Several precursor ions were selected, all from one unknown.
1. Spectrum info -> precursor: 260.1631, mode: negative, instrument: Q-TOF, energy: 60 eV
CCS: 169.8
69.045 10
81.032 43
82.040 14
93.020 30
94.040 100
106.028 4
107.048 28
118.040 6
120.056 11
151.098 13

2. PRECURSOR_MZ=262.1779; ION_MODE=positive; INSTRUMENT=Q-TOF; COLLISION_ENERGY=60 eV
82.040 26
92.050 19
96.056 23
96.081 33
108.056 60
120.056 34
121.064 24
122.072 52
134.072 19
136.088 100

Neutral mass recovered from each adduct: 261.1704 from 260.1631 as [M-H]-, 261.1706 from 262.1779 as [M+H]+.
1. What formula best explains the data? C12H19N7
2. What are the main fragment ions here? from the [M-H]- precursor, 107.048 C5H5N3-, 94.040 C4H4N3-, 93.020 C3HN4-, 82.040 C3H4N3-, 81.032 C3H3N3-
3. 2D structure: CCn1ncnc1CN1CCCCC1c1nc[nH]n1
